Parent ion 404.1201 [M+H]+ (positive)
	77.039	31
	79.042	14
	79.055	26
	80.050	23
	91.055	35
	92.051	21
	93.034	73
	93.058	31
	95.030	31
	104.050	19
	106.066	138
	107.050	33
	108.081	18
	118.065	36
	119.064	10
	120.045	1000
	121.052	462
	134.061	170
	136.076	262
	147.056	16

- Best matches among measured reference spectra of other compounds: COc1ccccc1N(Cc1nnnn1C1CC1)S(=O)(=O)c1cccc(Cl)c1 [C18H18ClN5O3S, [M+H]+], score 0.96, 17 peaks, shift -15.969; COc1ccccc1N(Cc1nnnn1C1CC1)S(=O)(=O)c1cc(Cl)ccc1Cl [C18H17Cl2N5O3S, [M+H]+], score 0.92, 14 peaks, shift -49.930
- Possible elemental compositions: C17H23ClFN3O3S (-1.1 ppm), C15H17ClF3N7O (-1.7 ppm), C14H18FN5O8 (-2.8 ppm), C18H18FN5O3S (+3.4 ppm); 162 CHNOPSFCl formulas within 10 ppm
- What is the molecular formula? C18H18FN5O3S
- Report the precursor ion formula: C18H19FN5O3S+
- MS2 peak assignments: 136.076 C8H10NO+, 120.045 C7H6NO+, 118.065 C8H8N+
- What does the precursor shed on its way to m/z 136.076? C10H9FN4O2S
- Which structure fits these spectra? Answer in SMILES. COc1ccccc1N(Cc1nnnn1C1CC1)S(=O)(=O)c1ccc(F)cc1
- Instrument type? Bruker timsTOF Pro 2
- Which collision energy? 60 eV
- CCS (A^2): 185.0
